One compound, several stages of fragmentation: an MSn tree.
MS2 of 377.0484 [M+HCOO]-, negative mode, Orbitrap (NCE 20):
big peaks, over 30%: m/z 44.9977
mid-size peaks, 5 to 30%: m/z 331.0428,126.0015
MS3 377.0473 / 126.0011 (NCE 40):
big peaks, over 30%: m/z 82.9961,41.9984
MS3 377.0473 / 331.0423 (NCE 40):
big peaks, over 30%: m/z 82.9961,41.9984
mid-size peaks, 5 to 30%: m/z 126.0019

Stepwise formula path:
C16H14ClN4O3S-, minus C11H10ClN3O2 gives C5H4NOS-
C16H14ClN4O3S-, minus CH2O2 gives C15H12ClN4OS-
Q: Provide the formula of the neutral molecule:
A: C15H13ClN4OS
Q: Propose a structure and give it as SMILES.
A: O=C(NCc1cn(Cc2ccccc2Cl)nn1)c1cccs1
